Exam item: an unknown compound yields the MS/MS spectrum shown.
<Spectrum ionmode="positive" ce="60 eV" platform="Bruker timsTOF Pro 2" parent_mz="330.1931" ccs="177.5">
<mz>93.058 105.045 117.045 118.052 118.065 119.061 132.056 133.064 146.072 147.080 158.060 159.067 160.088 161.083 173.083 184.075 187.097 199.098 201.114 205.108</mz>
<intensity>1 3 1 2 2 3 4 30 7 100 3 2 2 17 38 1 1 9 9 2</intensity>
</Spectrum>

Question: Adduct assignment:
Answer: [M+H]+
Question: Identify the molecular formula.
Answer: C17H23N5O2
Question: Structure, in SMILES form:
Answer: COC1CC(C(=O)N2CCCC2)N(c2ccnc3c2cnn3C)C1
